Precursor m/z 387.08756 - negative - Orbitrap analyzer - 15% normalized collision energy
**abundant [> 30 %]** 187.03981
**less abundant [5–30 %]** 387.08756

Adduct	[M-H]-
Candidate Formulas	C23H16O6 (+0.4 ppm), C15H26ClFO4S2 (+0.8 ppm), C12H22Cl2F4N2O3 (+1.2 ppm), C18H17ClF4N2O (-4.4 ppm), C14H21ClF3N2O3P (+4.6 ppm); 92 CHNOPSFCl formulas within 5 ppm
Formula	C23H16O6
Fragments	187.03981 C11H7O3-
Rdbe	16
Name	Pamoic acid
Smiles	O=C(O)c1cc2ccccc2c(Cc2c(O)c(C(=O)O)cc3ccccc23)c1O
